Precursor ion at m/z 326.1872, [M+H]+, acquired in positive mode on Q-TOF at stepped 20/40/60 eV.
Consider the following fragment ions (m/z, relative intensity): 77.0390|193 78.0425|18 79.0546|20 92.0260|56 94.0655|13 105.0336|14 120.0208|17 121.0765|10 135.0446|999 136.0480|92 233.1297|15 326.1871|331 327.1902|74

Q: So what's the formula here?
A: C19H23N3O2
Q: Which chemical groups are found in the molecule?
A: amide, methoxy, secondary amine, benzene ring, pyridine, pyrrolidine
Q: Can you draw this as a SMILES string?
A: COc1ccccc1C(=O)N(Cc1cccnc1)CC1CCNC1
